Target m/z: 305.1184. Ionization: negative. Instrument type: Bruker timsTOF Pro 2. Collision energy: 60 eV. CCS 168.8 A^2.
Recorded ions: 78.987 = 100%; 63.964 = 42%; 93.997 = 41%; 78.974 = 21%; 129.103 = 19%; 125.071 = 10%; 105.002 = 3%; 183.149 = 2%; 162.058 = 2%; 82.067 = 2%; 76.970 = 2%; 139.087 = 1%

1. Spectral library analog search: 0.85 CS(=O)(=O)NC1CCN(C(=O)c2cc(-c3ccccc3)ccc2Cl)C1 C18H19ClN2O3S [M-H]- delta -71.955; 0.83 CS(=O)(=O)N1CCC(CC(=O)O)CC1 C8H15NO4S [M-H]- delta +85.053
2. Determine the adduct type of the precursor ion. [M-H]-
3. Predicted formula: C12H22N2O5S
4. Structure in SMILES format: O=S(C)(=O)NC(C(=O)N1CCC(C(=O)O)C1)C(C)CC
